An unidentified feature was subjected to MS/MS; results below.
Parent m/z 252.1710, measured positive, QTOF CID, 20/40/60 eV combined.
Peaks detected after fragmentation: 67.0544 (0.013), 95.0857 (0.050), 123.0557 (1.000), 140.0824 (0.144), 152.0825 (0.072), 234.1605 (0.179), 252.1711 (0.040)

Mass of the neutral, [M+H]+ basis: 252.1710 - 1.0073 = 251.1637 Da
Accurate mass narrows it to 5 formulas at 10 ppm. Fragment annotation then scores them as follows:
C13H21N3O2 +1.4 ppm, 100%
C8H22ClN7 +4.8 ppm, 73%
C11H26NO3P -5.2 ppm, 96%
C12H26ClNO2 -5.9 ppm, 86%
Looks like C13H21N3O2 is the answer: fragments fit, +1.4 ppm, RDBE 5.
Candidate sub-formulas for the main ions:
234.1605 C13H20N3O+, loss of water (H2O)
152.0825 C7H10N3O+, loss of C6H12O
140.0824 C6H10N3O+, loss of C7H12O
123.0557 C6H7N2O+, loss of C7H15NO
95.0857 C7H11+, loss of C6H11N3O2
Rough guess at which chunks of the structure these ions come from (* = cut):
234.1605 *C1CCCCC1CNC(=O)c1cc(C)n(C)n1
152.0825 *CNC(=O)c1cc(C)n(C)n1
140.0824 *NC(=O)c1cc(C)n(C)n1
123.0557 *C(=O)c1cc(C)n(C)n1
We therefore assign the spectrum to Cc1cc(C(=O)NCC2CCCCC2O)nn1C, a compound of formula C13H21N3O2.
